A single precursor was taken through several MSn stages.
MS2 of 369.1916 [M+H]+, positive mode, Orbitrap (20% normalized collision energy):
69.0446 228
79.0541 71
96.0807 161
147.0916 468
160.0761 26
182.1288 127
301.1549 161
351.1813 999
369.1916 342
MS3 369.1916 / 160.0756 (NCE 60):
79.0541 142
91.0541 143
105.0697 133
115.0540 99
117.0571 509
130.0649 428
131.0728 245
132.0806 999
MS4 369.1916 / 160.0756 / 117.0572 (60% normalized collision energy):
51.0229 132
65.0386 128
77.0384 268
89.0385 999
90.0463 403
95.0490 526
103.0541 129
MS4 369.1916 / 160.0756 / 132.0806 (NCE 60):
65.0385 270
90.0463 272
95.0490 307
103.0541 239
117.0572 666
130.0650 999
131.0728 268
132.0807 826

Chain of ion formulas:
C20H25N4O3+, minus C10H15N3O2 gives C10H10NO+, minus C2H3O gives C8H7N+
C20H25N4O3+, minus C10H15N3O2 gives C10H10NO+, minus CO gives C9H10N+
{"formula": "C20H24N4O3", "smiles": "O=C1CCc2cc(CC(=O)NC3CC(Cn4cccn4)CC3O)ccc2N1"}
